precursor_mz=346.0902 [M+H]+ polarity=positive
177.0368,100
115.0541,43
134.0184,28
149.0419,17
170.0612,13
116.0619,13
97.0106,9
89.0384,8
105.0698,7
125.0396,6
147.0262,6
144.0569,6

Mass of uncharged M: 345.0835. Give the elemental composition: C18H16FNO3S. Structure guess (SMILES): c1(-c2ccc(CCNC(=O)COc3ccccc3F)s2)ccoc1. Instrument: Orbitrap ID-X, MSn scans merged into one pseudo-MS2. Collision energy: stepped or merged NCE 20/30/40/60.
